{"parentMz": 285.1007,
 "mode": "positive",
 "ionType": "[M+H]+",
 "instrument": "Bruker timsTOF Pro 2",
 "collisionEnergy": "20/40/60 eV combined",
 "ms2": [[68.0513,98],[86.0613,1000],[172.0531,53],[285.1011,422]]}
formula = C13H17ClN2O3
precursor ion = C13H18ClN2O3+
fragments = 172.0531 C8H11ClNO+, 86.0613 C4H8NO+, 68.0513 C4H6N+
smiles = O=C(NCCOc1cccc(Cl)c1)C1CC(O)CN1
